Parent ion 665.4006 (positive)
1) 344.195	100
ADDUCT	[2M+Na]+
FORMULA	C17H27N3O3
FRAGMENTS	344.195 C17H27N3NaO3+
INSTRUMENT	Bruker timsTOF Pro 2
COLLISION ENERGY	stepped 20/40/60 eV
CCS	258.1
